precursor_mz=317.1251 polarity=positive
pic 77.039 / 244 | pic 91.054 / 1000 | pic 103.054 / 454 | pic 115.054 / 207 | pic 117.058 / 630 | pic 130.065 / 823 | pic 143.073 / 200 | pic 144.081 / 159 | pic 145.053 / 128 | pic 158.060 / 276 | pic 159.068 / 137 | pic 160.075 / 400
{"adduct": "[M+H]+", "formula": "C15H16N4O4", "fragments": "159.068 C8H7N4+; 91.054 C7H7+; 77.039 C6H5+", "rdbe": "10", "smiles": "Cc1cccc(-n2cc(C(=O)N3CCOC(C(=O)O)C3)nn2)c1", "name": "4-[1-(3-methylphenyl)-1H-1,2,3-triazole-4-carbonyl]morpholine-2-carboxylic acid", "instrument": "Bruker timsTOF Pro 2", "collision_energy": "60 eV", "ccs": "174.1"}
